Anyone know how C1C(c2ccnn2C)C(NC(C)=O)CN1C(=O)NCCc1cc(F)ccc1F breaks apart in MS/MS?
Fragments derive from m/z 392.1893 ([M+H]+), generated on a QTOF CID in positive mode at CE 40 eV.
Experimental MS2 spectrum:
abundant [> 30 %]: 133.077 150.103 176.083 193.109
less abundant [5–30 %]: 95.061 109.077 121.077 122.085 180.114 192.114 209.140 235.119
CCS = 188.2
